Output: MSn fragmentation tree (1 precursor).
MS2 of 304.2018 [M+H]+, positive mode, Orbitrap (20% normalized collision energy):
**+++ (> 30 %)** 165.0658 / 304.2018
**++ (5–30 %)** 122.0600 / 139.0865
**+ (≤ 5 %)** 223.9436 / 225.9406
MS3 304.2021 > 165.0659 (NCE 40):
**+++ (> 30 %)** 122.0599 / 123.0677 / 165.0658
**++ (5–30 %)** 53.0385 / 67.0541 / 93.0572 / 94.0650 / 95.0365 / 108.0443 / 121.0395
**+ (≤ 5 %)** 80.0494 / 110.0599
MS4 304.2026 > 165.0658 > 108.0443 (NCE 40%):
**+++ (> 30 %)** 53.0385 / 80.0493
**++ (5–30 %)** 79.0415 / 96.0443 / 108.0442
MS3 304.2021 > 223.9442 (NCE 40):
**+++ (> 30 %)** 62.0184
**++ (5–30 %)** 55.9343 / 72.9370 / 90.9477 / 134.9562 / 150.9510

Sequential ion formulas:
C17H26N3O2+ -(C9H17N)-> C8H9N2O2+ -(C2H3NO)-> C6H6NO+
Q: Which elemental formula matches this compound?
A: C17H25N3O2
Q: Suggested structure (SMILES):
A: COc1ccncc1CNC(=O)NC1CC1C1CCCCC1
